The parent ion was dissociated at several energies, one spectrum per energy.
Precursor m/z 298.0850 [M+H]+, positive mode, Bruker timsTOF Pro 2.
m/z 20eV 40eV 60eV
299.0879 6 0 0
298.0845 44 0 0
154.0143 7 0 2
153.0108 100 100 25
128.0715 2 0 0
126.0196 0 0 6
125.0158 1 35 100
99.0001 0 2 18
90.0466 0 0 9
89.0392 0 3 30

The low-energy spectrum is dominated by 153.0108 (C8H6ClO+), the high-energy spectrum by 125.0158 (C7H6Cl+).
Provide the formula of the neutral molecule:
C14H16ClNO4
Connectivity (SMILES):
Cc1cccc(C(=O)N2CCC(O)(C(=O)O)CC2)c1Cl
